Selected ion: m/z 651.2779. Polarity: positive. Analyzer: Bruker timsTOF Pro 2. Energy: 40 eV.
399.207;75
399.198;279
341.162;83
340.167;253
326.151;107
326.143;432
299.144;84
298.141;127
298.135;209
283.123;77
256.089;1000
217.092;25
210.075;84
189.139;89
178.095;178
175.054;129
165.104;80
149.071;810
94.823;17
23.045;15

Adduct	[2M+H]+
Formula	C14H17F2N5O2
Fragments	326.143 C14H18F2N5O2+
Groups	amide; methoxy; benzene ring
Smiles	COc1ccc(C(=O)N(CC(F)F)C(C)C)cc1-n1cnnn1
